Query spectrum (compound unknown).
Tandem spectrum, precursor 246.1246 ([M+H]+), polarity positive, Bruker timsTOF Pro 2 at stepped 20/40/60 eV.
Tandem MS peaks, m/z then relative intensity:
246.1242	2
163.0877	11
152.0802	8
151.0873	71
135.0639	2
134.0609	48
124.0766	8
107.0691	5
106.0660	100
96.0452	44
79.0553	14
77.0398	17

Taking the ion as [M+H]+, the neutral mass is 246.1246 - 1.0073 = 245.1173 Da.
10 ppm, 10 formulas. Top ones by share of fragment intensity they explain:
C10H16FN3O3 -1.0 ppm, 79%
C5H17ClFN7O +2.5 ppm, 65%
C11H20NO3P -3.1 ppm, 56%
C13H15N3O2 +3.7 ppm, 97%
C8H16ClN7 +7.1 ppm, 79%
The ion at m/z 96.0452 discriminates the candidates: C13H15N3O2 gives C5H6NO+, while C8H16ClN7 offers no subformula.
Formula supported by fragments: C13H15N3O2, +3.7 ppm, RDBE 8.
Assigned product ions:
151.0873 C8H11N2O+, loss of C5H5NO
134.0609 C8H8NO+, loss of C5H8N2O
106.0660 C7H8N+, loss of C6H8N2O2
96.0452 C5H6NO+, loss of C8H10N2O
77.0398 C6H5+, loss of C7H11N3O2
Putative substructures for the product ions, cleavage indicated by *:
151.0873 *NC(=O)c1cc(CC)ccn1
134.0609 *C(=O)c1cc(CC)ccn1
106.0660 *c1cc(CC)ccn1
96.0452 *Cc1cnoc1C
Compound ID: 4-ethyl-N-[(5-methyl-1,2-oxazol-4-yl)methyl]pyridine-2-carboxamide; molecular formula C13H15N3O2; SMILES c1(C)oncc1CNC(=O)c1cc(CC)ccn1
